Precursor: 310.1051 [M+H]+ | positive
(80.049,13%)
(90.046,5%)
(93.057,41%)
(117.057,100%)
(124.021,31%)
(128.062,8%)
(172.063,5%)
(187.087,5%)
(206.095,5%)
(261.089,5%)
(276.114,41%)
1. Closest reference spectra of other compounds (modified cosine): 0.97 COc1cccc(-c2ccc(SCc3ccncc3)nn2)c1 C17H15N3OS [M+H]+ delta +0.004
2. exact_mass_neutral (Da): 309.0977
3. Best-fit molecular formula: C16H14F3NO2
4. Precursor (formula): C16H15F3NO2+
5. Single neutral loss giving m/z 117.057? C8H8F3O2
6. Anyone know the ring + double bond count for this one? 9
7. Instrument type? Orbitrap ID-X
8. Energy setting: 60% (normalized)
